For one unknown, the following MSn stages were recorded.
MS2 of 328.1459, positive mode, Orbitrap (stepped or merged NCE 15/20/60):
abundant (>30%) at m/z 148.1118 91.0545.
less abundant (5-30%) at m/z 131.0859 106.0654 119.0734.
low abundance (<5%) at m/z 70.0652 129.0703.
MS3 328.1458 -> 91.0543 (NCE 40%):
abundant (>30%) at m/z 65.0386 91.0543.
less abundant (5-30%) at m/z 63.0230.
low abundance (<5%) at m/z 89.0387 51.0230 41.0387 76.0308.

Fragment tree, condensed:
C18H19FN3O2+ -(C11H12FN3O2)-> C7H7+
1. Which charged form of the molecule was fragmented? [M+H]+
2. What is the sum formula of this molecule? C18H18FN3O2
3. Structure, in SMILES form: NC(=O)c1cc(NC(=O)NC2(Cc3ccccc3)CC2)ccc1F
